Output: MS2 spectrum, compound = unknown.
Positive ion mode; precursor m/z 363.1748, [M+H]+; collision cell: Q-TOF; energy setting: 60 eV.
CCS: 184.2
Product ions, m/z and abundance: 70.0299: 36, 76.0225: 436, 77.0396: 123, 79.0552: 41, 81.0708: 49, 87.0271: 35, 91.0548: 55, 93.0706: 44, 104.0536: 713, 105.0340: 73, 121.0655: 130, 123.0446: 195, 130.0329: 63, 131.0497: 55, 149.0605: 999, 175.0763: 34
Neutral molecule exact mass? 362.1664. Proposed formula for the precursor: C19H27N2O3S+. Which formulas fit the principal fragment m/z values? 149.0605 C9H9O2+, 104.0536 C4H10NS+, 76.0225 C2H6NS+. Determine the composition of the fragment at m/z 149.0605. C9H9O2+. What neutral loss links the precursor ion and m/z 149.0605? C10H18N2OS. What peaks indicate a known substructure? 77.0396 = phenyl. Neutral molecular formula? C19H26N2O3S. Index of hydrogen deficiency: 8. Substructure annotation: urea; thioether; benzene ring. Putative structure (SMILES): N(CC1(c2ccc3c(c2)OCCO3)CCCC1)C(=O)N1CCSCC1. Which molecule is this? N-{[1-(2,3-dihydro-1,4-benzodioxin-6-yl)cyclopentyl]methyl}thiomorpholine-4-carboxamide.
